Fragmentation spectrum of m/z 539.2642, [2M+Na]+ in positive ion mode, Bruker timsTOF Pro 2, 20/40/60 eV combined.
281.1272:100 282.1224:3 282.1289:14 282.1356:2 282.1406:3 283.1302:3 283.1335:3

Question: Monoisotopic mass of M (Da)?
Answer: 258.1368
Question: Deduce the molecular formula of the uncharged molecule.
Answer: C15H18N2O2
Question: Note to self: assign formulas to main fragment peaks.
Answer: 281.1272 C15H18N2NaO2+
Question: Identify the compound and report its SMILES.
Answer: C#Cc1cccc(NC(=O)C(NC(C)=O)C(C)C)c1
Question: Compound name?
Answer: 2-acetamido-N-(3-ethynylphenyl)-3-methylbutanamide
